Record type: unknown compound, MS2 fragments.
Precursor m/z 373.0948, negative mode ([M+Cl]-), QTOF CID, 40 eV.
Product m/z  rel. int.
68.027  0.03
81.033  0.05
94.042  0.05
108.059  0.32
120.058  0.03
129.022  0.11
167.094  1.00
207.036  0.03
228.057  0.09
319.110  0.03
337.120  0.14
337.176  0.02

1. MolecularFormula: C14H19ClN6O2
2. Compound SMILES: c1(C)c(Cl)c(C)nn1CC(=O)NCC1CCC(c2ncn[nH]2)O1
3. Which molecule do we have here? 2-(4-chloro-3,5-dimethyl-1H-pyrazol-1-yl)-N-{[(2R,5S)-5-(1H-1,2,4-triazol-5-yl)oxolan-2-yl]methyl}acetamide
